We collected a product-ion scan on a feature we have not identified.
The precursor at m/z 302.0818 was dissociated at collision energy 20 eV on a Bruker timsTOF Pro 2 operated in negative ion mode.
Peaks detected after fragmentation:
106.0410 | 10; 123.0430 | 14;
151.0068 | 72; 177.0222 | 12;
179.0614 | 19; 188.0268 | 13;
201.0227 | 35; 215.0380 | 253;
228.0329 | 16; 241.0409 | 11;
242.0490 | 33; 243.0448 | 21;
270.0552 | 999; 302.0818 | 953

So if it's [M-H]-, the molecule itself is 302.0818 + 1.0073 = 303.0891 Da.
formula_candidates=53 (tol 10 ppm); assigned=C14H14ClN5O; error=+1.3 ppm; rdbe=10
Assign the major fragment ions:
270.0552 C13H9ClN5-, loss of methanol (CH4O)
215.0380 C12H8ClN2-, loss of C2H5N3O
201.0227 C11H6ClN2-, loss of C3H7N3O
151.0068 C7H4ClN2-, loss of C7H9N3O
Fragment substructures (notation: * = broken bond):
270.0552 *C1CN(c2cc(Cl)ccc2C#N)CC1c1c[nH]nn1
201.0227 *C1CN(c2cc(Cl)ccc2C#N)CC1*
151.0068 *N(*)c1cc(Cl)ccc1C#N
The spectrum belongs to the C14H14ClN5O compound COC1CN(c2cc(Cl)ccc2C#N)CC1c1c[nH]nn1.
